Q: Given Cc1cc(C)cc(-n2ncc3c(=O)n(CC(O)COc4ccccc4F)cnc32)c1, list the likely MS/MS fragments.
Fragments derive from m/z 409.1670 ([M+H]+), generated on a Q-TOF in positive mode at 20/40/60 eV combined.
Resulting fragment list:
409.1678 100 C22H22FN4O3+
241.1092 42
214.0983 27
186.1029 21
254.1172 11
226.0972 10
297.1351 7 C16H17N4O2+
199.0818 6
159.0925 6
171.0834 5 C9H12FO2+
197.0715 5
187.0985 5
Ion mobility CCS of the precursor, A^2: 195.6
